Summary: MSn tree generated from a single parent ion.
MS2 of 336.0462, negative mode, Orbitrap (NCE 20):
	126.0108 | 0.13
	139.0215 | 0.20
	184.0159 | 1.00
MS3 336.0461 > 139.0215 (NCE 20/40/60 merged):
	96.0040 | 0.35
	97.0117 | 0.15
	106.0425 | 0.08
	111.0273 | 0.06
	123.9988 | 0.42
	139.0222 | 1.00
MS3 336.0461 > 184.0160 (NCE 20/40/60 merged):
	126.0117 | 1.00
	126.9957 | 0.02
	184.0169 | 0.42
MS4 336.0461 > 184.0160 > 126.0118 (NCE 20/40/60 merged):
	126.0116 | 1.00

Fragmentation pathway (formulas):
C16H15ClNO3S- -(C9H8ClNO2)-> C7H7OS-
C16H15ClNO3S- -(C8H8OS)-> C8H7ClNO2- -(C2H2O2)-> C6H5ClN-
In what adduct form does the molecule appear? [M-H]-. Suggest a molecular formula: C16H16ClNO3S. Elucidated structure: CC(=O)c1ccc(CCNC(=O)COc2ccc(Cl)cc2)s1.
